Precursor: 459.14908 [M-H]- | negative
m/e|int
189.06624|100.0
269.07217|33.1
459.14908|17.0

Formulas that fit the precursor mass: C28H20F4N2 (+0.2 ppm), C17H28N6O5S2 (+0.2 ppm), C16H30ClFN4O6S (+1.1 ppm), C25H21FN4O4 (+3.6 ppm), C20H19F3N8O2 (-4.2 ppm); 146 CHNOPSFCl formulas within 5 ppm
Assigned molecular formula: C25H21FN4O4
Proposed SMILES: CCn1c(=O)[nH]c2cc(C(=O)Nc3ccc(C(=O)NCc4ccc(F)cc4)cc3)ccc2c1=O
Which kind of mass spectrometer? Orbitrap ID-X
CE: NCE 45%
